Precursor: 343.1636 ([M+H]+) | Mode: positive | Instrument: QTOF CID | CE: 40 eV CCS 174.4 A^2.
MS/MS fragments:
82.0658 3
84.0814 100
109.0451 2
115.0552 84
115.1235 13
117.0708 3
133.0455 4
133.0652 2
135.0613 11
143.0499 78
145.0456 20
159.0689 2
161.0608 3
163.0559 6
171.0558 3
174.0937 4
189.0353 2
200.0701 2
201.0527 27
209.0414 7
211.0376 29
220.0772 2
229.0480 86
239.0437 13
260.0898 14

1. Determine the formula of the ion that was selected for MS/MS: C17H22F3N2O2+
2. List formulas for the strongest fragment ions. 229.0480 C11H8F3O2+, 211.0376 C11H6F3O+, 84.0814 C5H10N+
3. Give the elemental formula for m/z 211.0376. C11H6F3O+
4. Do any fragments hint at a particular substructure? 84.0814 = tetrahydropyridinium (piperidine type)
5. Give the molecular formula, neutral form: C17H21F3N2O2
6. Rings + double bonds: 7
7. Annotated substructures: amide; secondary amine; benzene ring; piperidine; trifluoromethyl
8. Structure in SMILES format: CN(C(=O)C1CC1c1ccccc1OC(F)(F)F)C1CCNCC1
